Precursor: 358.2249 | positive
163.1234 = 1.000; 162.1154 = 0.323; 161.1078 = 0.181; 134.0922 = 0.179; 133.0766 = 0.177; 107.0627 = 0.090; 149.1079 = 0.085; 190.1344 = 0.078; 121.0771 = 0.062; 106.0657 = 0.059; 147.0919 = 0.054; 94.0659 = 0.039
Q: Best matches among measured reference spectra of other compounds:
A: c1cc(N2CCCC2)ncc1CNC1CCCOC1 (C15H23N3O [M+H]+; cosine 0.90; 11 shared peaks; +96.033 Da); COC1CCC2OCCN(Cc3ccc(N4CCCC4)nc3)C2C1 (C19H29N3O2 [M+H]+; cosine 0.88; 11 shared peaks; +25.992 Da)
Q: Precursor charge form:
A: [M+H]+
Q: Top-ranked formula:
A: C19H27N5O2
Q: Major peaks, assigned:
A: 163.1234 C10H15N2+, 162.1154 C10H14N2+, 161.1078 C10H13N2+, 133.0766 C8H9N2+, 107.0627 C6H7N2+
Q: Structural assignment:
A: CCn1cc(OC2CN(Cc3ccc(N4CCCC4)nc3)CC2O)cn1
Q: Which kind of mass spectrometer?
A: Bruker timsTOF Pro 2
Q: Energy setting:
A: 60 eV
Q: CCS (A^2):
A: 187.0
